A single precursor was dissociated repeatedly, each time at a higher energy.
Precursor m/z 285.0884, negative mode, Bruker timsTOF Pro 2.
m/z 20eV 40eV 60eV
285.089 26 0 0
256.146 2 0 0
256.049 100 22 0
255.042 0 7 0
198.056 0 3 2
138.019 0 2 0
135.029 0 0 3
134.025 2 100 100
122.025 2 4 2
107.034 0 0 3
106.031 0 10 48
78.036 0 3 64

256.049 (C13H8N2O4-) rules the low-energy spectrum, and 134.025 (C7H4NO2-) rules the high-energy one.
{"adduct": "[M-H]-", "fragments": "256.049 C13H8N2O4-; 134.025 C7H4NO2-; 106.031 C6H4NO-; 78.036 C5H4N-", "formula": "C15H14N2O4", "smiles": "CCOc1ccc(NC(=O)c2ccc([N+](=O)[O-])cc2)cc1"}
